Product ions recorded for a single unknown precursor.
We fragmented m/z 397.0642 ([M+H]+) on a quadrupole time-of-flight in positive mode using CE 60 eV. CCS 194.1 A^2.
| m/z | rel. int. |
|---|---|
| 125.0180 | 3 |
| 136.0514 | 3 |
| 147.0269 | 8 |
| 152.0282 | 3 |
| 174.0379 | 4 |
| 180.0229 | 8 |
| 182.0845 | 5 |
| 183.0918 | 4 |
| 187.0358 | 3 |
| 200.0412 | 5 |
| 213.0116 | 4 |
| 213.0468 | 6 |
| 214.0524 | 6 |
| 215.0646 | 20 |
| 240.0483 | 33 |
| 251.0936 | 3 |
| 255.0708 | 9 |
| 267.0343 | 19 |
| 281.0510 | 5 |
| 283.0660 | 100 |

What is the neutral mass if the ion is [M+H]+? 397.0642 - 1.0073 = 396.0569 Da.
Accurate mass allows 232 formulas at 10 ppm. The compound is C18H13ClN6OS (+2.3 ppm, 15 rings plus double bonds).
Explaining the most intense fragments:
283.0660 C14H11N4OS+, loss of C4H3ClN2
267.0343 C13H7N4OS+, loss of C5H7ClN2
255.0708 C13H11N4S+, loss of C5H3ClN2O
The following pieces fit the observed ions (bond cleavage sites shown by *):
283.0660 *C(=O)Nc1nc(-c2ccccc2)c(-c2nccn2C)s1
267.0343 *C(=O)Nc1nc(-c2ccccc2)c(-c2nccn2*)s1
255.0708 *Nc1nc(-c2ccccc2)c(-c2nccn2C)s1
The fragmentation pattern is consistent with Cn1ccnc1-c1sc(NC(=O)c2ncncc2Cl)nc1-c1ccccc1, formula C18H13ClN6OS.
